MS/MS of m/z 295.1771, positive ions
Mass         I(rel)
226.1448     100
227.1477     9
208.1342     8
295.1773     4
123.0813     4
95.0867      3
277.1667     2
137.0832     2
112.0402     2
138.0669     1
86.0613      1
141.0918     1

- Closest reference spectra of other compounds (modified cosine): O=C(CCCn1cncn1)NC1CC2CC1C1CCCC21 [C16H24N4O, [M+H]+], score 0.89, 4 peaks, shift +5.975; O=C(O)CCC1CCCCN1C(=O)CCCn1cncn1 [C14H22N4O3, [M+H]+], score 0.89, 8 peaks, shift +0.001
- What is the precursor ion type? [M+H]+
- Empirical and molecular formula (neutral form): C14H22N4O3
- Parent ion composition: C14H23N4O3+
- Assign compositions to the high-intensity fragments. 226.1448 C12H20NO3+, 208.1342 C12H18NO2+, 123.0813 C8H11O+
- Report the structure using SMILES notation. n1cnn(CCCC(=O)NC2CCCCCC2C(=O)O)c1
- Instrument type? Bruker timsTOF Pro 2
- Energy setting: 20 eV
- CCS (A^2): 166.9
